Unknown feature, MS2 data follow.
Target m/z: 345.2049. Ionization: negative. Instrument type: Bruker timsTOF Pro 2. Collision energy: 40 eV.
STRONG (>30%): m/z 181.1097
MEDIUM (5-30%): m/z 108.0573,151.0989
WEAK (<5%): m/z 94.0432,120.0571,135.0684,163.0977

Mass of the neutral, [M-H]- basis: 345.2049 + 1.0073 = 346.2122 Da
28 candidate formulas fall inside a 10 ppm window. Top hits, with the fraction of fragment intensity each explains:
C17H26N6O2 +1.3 ppm, 100%
C14H27FN6O3 -2.0 ppm, 100%
C12H27ClN10 +3.8 ppm, 100%
C16H30N2O6 +5.2 ppm, 100%
Fragments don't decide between C17H26N6O2 and C12H27ClN10 here. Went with C17H26N6O2 (+1.3 ppm, RDBE 8).
MS2 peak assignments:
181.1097 C8H13N4O-, loss of C9H12N2O
163.0977 C8H11N4-, loss of C9H14N2O2
151.0989 C7H11N4-, loss of C10H14N2O2
108.0573 C5H6N3-, loss of C12H19N3O2
Candidate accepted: CCn1nc(C)c(CC(=O)N(C)CC2OCCC2c2ncn[nH]2)c1C, C17H26N6O2.
